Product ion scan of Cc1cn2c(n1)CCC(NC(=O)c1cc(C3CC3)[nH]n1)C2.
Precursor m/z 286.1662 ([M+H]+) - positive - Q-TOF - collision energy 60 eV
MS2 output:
strong (>30%): 77.0391 95.0608 [C5H7N2+] 96.0685 [C5H8N2+] 109.0767 [C6H9N2+] 120.0686 [C7H8N2+] 133.0764 [C8H9N2+] 135.0561 [C7H7N2O+] 135.0920 [C8H11N2+] 178.0977 [C9H12N3O+]
medium (5-30%): 80.0501 [C5H6N+] 81.0450 [C4H5N2+] 83.0611 [C4H7N2+] 94.0653 [C6H8N+] 97.0765 [C5H9N2+] 119.0611 [C7H7N2+] 152.1194 [C8H14N3+]
weak (<5%): 79.0548 93.0578 [C6H7N+] 118.0531 [C7H6N2+] 118.0659 [C8H8N+]
CCS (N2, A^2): 172.4
